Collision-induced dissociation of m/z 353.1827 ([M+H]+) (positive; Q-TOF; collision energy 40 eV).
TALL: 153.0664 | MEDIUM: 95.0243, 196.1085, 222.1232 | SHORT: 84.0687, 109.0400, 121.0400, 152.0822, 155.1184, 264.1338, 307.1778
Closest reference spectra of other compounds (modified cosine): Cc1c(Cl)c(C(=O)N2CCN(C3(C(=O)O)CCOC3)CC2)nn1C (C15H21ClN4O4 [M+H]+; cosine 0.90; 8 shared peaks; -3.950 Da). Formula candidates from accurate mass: C9H21F5N8O (-1.2 ppm), C16H24N4O5 (+2.1 ppm), C14H29N2O6P (-2.6 ppm), C18H31Cl2FO (+5.2 ppm), C21H24N2O3 (-9.3 ppm); 48 CHNOPSFCl formulas within 10 ppm. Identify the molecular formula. C16H24N4O5. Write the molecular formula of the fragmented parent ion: C16H25N4O5+. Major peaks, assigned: 222.1232 C11H16N3O2+; 196.1085 C9H14N3O2+; 155.1184 C8H15N2O+; 153.0664 C7H9N2O2+; 95.0243 C4H3N2O+. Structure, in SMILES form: COCCn1ccc(C(=O)N2CCN(C3(C(=O)O)CCOC3)CC2)n1.
